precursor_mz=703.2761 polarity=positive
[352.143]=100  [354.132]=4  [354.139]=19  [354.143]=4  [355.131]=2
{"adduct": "[2M+H]+", "formula": "C17H22ClN3O3", "fragments": "352.143 C17H23ClN3O3+", "instrument": "Bruker timsTOF Pro 2", "collision_energy": "20 eV", "ccs": "250.6"}
